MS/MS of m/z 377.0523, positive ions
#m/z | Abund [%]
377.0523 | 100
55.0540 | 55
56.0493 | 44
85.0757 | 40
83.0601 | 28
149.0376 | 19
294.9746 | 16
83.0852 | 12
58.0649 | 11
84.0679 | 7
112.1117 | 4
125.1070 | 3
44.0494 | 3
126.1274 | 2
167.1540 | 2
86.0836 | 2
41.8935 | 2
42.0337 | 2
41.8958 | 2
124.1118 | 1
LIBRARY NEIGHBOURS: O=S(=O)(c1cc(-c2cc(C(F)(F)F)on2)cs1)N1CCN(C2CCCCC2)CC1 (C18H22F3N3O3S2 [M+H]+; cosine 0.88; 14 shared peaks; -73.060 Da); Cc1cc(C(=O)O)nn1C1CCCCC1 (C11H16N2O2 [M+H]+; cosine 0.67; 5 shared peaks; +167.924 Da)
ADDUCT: [M+H]+
NEUTRAL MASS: 376.0456
FORMULA: C14H21BrN2O3S
FRAGMENTS: 294.9746 C8H12BrN2O3S+; 149.0376 C4H9N2O2S+; 85.0757 C4H9N2+; 83.0852 C6H11+; 83.0601 C4H7N2+; 58.0649 C3H8N+; 56.0493 C3H6N+; 55.0540 C4H7+
SMILES: O=S(=O)(c1ccc(Br)o1)N1CCN(C2CCCCC2)CC1
INSTRUMENT: Orbitrap ID-X, MSn scans merged into one pseudo-MS2
COLLISION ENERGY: merged NCE 15/20/40/45/60
